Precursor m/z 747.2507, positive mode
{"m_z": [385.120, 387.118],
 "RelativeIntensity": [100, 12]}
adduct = [2M+Na]+
neutral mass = 362.1300
formula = C18H22N2O4S
precursor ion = C36H44N4NaO8S2+
instrument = Bruker timsTOF Pro 2
collision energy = 60 eV
ccs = 278.1
